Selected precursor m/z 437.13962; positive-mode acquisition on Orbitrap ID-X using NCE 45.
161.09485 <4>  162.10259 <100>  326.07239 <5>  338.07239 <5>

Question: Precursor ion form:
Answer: [M+H]+
Question: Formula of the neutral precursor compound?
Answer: C20H25ClN4O3S
Question: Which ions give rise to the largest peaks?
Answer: 338.07239 C15H17ClN3O2S+, 326.07239 C14H17ClN3O2S+, 162.10259 C9H12N3+
Question: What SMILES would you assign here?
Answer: CCn1c(CNC(=O)C2CCC2)nc2c1CN(S(=O)(=O)c1ccc(Cl)cc1)CC2
